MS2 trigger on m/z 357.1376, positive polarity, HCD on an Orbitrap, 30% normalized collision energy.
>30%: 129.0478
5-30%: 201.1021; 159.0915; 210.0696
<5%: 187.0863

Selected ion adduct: [M+H]+
Which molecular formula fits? C18H20N4O2S
Write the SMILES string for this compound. CC(=O)NC(Cc1c[nH]c2ccccc12)C(=O)Nc1nc(C)c(C)s1
